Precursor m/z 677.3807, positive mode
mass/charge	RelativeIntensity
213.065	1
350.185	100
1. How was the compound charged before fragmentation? [2M+Na]+
2. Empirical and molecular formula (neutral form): C19H25N3O2
3. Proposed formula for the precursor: C38H50N6NaO4+
4. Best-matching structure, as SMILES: CC(=O)Nc1cccc(CNC(=O)c2cc(C)n(C(C)C)c2C)c1
5. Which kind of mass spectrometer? Bruker timsTOF Pro 2
6. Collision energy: 60 eV
7. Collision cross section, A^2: 254.1
